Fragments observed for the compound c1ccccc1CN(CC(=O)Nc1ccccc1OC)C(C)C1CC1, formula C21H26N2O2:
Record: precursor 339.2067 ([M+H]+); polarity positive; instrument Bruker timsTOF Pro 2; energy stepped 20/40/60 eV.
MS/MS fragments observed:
mz <- c(91.054, 271.145, 120.081, 188.144, 339.206, 214.123, 124.076, 69.070, 136.076)
rel <- c(1.00, 0.42, 0.39, 0.16, 0.10, 0.10, 0.03, 0.02, 0.02)
ion <- c("C7H7+", "C16H19N2O2+", "C8H10N+", "C13H18N+", "C21H27N2O2+", "C14H16NO+", "C7H10NO+", "C5H9+", "C8H10NO+")
